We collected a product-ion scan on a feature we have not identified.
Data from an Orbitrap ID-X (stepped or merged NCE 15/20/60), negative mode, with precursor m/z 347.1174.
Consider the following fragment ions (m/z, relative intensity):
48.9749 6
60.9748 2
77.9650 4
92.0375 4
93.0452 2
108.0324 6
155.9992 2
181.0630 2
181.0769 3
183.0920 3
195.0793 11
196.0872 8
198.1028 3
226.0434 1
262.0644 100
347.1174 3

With [M-H]- as the ion type, we get M = 347.1174 + 1.0073 = 348.1247.
Only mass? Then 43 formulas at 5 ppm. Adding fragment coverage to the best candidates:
C10H21N8O2PS +0.3 ppm, 99%
C11H20F4N4O2S +1.1 ppm, 98%
C16H20N4O3S -2.7 ppm, 99%
Equal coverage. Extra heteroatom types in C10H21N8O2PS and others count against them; C16H20N4O3S stands (-2.7 ppm, RDBE 9).
Going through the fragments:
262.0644 C12H12N3O2S-, loss of C4H7NO
92.0375 C5H4N2-, loss of C11H15N2O3S
77.9650 NO2S-, loss of C16H19N3O
48.9749 HOS-, loss of C16H18N4O2
The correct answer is Torasemide, C16H20N4O3S, SMILES Cc1cccc(Nc2ccncc2S(=O)(=O)NC(=O)NC(C)C)c1.
